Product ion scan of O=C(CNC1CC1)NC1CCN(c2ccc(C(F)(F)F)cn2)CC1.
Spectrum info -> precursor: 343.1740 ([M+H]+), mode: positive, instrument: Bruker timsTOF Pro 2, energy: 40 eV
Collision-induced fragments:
# Big peaks, 30-100%
175.048 [C7H6F3N2+] 229.095 [C11H12F3N2+]
# Mid-size peaks, 5-30%
70.065 [C4H8N+] 98.097 [C6H12N+] 165.083 [C9H10FN2+] 201.064 [C9H8F3N2+] 227.080 [C11H10F3N2+] 252.095 [C12H12F2N3O+]
# Small peaks, 0-5%
146.022 [C6H3F3N+] 219.129 323.170 [C16H21F2N4O+]
CCS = 180.6
